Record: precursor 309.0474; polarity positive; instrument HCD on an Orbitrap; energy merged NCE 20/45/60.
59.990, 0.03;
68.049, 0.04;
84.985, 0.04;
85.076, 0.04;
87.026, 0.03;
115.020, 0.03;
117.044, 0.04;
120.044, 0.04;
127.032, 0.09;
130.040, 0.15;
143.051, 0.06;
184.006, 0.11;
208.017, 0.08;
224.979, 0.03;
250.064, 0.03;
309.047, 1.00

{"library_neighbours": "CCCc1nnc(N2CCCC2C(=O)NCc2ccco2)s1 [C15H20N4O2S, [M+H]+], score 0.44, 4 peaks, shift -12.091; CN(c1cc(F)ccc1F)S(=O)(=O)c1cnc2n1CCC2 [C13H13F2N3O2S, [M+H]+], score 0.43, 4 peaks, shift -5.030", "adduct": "[M+H]+", "neutral_mass": "308.0402", "candidate_formulas": "C12H12N4O2S2 (-0.1 ppm), C11H14ClFN2O3S (+1.2 ppm), C12H7ClF2N6 (+4.0 ppm); 46 CHNOPSFCl formulas within 5 ppm", "formula": "C12H12N4O2S2", "fragments": "143.051 C5H9N3S+; 127.032 C5H7N2S+; 117.044 C7H5N2+; 84.985 C2HN2S+", "groups": "sulfonamide, benzene ring", "smiles": "CCCc1nnc(NC2=NS(=O)(=O)c3ccccc32)s1"}
